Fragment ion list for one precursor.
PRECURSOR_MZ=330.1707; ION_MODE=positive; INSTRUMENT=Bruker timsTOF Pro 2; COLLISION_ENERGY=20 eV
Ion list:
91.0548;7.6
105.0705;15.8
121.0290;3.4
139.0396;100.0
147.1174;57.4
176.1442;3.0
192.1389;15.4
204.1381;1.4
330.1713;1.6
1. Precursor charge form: [M+H]+
2. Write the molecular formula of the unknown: C19H23NO4
3. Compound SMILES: CCC(C)C(C(=O)NCc1cc(C(=O)O)c(C)o1)c1ccccc1
